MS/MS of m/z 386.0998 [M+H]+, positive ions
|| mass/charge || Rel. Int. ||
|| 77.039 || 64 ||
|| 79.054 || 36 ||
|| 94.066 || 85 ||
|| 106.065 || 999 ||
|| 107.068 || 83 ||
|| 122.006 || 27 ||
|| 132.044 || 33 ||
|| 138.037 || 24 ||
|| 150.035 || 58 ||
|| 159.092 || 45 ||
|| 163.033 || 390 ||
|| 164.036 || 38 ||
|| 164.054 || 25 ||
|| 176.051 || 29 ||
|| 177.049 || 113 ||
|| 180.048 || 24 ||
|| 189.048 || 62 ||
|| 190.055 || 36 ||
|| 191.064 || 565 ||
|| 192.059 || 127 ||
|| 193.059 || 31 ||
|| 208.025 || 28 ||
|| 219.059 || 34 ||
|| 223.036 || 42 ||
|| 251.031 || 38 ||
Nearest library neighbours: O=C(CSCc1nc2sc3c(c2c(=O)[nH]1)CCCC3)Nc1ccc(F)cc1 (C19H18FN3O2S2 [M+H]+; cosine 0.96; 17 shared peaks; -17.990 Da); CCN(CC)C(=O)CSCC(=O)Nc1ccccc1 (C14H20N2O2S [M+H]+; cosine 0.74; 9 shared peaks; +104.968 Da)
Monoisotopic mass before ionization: 385.0919
Possible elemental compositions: C19H19N3O2S2 (+1.7 ppm), C12H17F2N3O9 (-2.0 ppm), C10H18F2N7O3PS (+7.2 ppm), C20H16FNO6 (-9.5 ppm), C24H11N5O (-10.0 ppm); 153 CHNOPSFCl formulas within 10 ppm
Give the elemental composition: C19H19N3O2S2
What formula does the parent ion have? C19H20N3O2S2+
Product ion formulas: 191.064 C10H11N2S+; 177.049 C9H9N2S+; 163.033 C8H7N2S+; 106.065 C7H8N+; 94.066 C6H8N+
Structurally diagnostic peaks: 77.039 = phenyl
Enter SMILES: O=C(CSCc1nc2sc3c(c2c(=O)[nH]1)CCCC3)Nc1ccccc1
Instrument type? Bruker timsTOF Pro 2
Collision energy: 60 eV
CCS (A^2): 195.2
